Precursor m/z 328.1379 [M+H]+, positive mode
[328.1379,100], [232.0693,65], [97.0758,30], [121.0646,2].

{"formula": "C14H16F3N5O", "smiles": "Cc1cc(C)n(CCNC(=O)c2cc(C(F)(F)F)nc(C)n2)n1", "instrument": "Orbitrap ID-X", "collision_energy": "20% (normalized)"}
